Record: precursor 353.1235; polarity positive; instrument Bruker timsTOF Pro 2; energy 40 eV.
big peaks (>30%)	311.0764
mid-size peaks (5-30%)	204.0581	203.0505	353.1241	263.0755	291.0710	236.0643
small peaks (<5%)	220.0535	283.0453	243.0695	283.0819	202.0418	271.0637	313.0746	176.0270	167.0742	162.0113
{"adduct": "[M+H]+", "formula": "C18H19ClF2N2O", "smiles": "CC(C)N(CC(F)F)C(=O)c1cc(C2CC2)nc2ccc(Cl)cc12"}
